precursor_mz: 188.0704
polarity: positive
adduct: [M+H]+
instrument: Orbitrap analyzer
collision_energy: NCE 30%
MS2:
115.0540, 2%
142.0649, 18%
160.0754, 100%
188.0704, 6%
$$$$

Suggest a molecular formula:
C11H9NO2
Identify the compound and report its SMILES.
Cc1cc(C(=O)O)nc2ccccc12
